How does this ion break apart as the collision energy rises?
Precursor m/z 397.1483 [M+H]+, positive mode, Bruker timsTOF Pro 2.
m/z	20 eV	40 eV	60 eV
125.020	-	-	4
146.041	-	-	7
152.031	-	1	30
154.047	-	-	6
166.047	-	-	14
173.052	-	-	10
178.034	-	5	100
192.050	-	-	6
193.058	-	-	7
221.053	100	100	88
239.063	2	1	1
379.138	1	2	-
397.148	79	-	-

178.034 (C9H4F2N2+) becomes the base peak at high energy, while 221.053 (C11H7F2N2O+) holds that role at low energy.
Fragments: 221.053 C11H7F2N2O+; 178.034 C9H4F2N2+
Formula: C21H18F2N4O2
Smiles: Cc1cc(C(=O)Nc2ccc3c(c2)C(=O)N(C)CC3)nn1-c1ccc(F)cc1F
